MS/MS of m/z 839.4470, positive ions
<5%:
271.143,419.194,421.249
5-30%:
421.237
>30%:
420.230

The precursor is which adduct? [2M+H]+. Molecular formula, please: C25H29N3O3. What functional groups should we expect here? ester; amide; benzene ring; pyrazole. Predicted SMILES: CCOC(=O)C(NC(=O)c1cccc(C)c1C)c1c(C)nn(Cc2ccccc2)c1C. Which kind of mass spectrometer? Bruker timsTOF Pro 2. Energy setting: 40 eV. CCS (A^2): 283.8.
